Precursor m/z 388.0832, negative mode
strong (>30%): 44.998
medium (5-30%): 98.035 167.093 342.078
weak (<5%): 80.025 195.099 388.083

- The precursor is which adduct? [M+HCOO]-
- Which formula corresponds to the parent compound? C15H19Cl2N3O2
- Assign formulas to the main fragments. 342.078 C15H18Cl2N3O2-
- Neutral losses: CH2O2 (formic acid from the adduct) to 342.078
- Proposed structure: CC(CN1CCCC1=O)NC(=O)NCc1cccc(Cl)c1Cl
- Instrument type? Orbitrap ID-X
- Energy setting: stepped or merged NCE 15/20/60
